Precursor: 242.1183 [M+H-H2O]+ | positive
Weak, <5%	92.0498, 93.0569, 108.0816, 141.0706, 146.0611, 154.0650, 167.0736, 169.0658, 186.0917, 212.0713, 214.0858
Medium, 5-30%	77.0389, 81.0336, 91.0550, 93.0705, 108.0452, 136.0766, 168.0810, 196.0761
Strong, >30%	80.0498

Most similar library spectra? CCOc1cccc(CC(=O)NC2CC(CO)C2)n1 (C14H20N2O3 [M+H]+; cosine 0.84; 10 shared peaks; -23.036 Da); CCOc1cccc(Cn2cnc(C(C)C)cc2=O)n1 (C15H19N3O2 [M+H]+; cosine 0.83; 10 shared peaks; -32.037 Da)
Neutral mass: 259.1208
Candidate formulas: C12H18FNO4 (-1.5 ppm), C7H19ClFN5O2 (+1.8 ppm), C15H17NO3 (+2.9 ppm), C9H19F2NO5 (-5.9 ppm), C9H18N5O2P (+6.9 ppm); 13 CHNOPSFCl formulas within 10 ppm
Neutral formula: C15H17NO3
Annotate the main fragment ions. 136.0766 C8H10NO+; 108.0452 C6H6NO+; 80.0498 C5H6N+
Which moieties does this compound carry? alcohol, benzene ring, pyridine
Tentative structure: CCOc1cccc(COc2ccccc2CO)n1
Which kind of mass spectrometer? Bruker timsTOF Pro 2
Which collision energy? 40 eV
Collision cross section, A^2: 149.7
